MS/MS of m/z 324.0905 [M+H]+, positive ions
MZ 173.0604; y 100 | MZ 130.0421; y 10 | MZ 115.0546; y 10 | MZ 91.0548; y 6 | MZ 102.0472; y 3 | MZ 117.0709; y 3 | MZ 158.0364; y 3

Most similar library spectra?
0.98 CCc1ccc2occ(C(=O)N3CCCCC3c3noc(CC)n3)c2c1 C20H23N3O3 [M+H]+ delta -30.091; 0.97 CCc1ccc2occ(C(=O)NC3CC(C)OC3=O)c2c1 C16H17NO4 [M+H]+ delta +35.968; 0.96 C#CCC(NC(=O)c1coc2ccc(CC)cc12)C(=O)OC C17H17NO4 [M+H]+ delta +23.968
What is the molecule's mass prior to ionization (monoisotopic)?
323.0827
Deduce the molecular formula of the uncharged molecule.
C15H17NO5S
Assign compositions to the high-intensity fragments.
173.0604 C11H9O2+, 130.0421 C9H6O+, 115.0546 C9H7+
Telltale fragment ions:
91.0548 = benzyl/tropylium
Which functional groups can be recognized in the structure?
amide; sulfone; alcohol; benzene ring; furan
Q: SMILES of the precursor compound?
CCc1ccc2occ(C(=O)NC3CS(=O)(=O)CC3O)c2c1
Which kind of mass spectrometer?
Bruker timsTOF Pro 2
Which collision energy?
stepped 20/40/60 eV
CCS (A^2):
172.7
